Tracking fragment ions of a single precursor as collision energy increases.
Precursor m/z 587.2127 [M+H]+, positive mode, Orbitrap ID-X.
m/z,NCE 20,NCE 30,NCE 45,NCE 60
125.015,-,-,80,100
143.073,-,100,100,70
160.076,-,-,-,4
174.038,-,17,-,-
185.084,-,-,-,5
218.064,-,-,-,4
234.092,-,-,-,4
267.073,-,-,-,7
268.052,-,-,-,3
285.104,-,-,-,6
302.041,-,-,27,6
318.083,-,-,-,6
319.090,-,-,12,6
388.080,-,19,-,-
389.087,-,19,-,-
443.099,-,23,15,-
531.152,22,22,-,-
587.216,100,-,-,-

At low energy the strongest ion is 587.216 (C34H36ClN2O3S+), but at high energy 125.015 (C7H6Cl+) outgrows it.
1. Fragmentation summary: 531.152 C30H28ClN2O3S+; 443.099 C26H20ClN2OS+; 143.073 C10H9N+; 125.015 C7H6Cl+
2. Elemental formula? C34H35ClN2O3S
3. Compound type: Quinolines and derivatives
4. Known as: Quiflapon
5. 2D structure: O(Cc1ccc2ccccc2n1)c1ccc2c(c1)c(SC(C)(C)C)c(CC(C)(C)C(=O)O)n2Cc1ccc(Cl)cc1
